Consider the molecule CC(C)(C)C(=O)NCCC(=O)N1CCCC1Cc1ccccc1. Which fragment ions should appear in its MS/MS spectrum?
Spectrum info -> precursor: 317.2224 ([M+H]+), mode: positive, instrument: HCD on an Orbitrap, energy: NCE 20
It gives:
# >30%
317.2226 [C19H29N2O2+],162.1276 [C11H16N+]
# 5-30%
216.1385 [C14H18NO+],156.1018 [C8H14NO2+]
# <5%
285.1961 [C18H25N2O+],174.1275 [C12H16N+],91.0542 [C7H7+]
